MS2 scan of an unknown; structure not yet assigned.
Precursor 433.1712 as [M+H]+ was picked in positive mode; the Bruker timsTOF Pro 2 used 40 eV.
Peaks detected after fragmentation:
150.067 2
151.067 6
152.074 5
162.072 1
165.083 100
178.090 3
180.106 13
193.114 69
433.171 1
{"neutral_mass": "432.1631", "precursor_ion": "C21H26FN4O3S+", "fragments": "193.114 C11H14FN2+; 165.083 C9H10FN2+; 151.067 C8H8FN2+", "formula": "C21H25FN4O3S", "rdbe": "11", "groups": "amide, aniline nitrogen, sulfonamide, benzene ring, aryl fluoride", "smiles": "CC1Cc2cc(S(N)(=O)=O)ccc2N1C(=O)CN1CCCN(C)c2ccc(F)cc21"}
